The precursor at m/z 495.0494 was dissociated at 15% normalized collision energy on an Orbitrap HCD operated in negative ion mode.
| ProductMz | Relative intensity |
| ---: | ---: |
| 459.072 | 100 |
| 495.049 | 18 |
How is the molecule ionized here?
[M+Cl]-
Which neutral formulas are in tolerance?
C19H9FN10O4 (+1.7 ppm), C21H15F3N4O3S (-3.7 ppm), C12H17F4N8O3PS (-3.9 ppm), C26H17FO5S (+4.2 ppm); 218 CHNOPSFCl formulas within 5 ppm
Which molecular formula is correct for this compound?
C21H15F3N4O3S
Parent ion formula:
C21H15ClF3N4O3S-
For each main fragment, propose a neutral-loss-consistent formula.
459.072 C21H14F3N4O3S-
Neutral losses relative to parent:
ClH (hydrogen chloride) to 459.072
Chemical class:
Trifluoromethylbenzenes
Candidate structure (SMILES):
O=C(NCc1ccc(S(=O)(=O)c2cccc(C(F)(F)F)c2)cc1)c1cnc2[nH]ncc2c1
